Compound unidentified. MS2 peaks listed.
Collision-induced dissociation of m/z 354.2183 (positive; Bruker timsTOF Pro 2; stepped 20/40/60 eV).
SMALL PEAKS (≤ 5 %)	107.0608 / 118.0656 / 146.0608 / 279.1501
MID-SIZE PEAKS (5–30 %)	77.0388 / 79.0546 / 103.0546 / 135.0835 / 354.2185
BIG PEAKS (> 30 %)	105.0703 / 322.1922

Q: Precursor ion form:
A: [M+H]+
Q: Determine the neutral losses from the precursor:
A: CH4O (methanol) to 322.1922
Q: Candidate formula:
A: C21H27N3O2
Q: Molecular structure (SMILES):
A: O(C)Cc1cccc(CNCC2CC(=O)N(CC)C2c2cccnc2)c1
